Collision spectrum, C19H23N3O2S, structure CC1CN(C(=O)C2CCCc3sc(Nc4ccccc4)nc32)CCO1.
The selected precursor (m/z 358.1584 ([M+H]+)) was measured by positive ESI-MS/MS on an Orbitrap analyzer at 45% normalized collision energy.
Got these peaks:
Large [>30%]: 229.0796 [C13H13N2S+] | Medium [5-30%]: 102.0910 [C5H12NO+]; 257.0744 [C14H13N2OS+] | Small [<5%]: 94.0647 [C6H8N+]; 111.0259; 121.0756; 126.0369 [C6H8NS+]; 249.1056 [C13H17N2OS+]
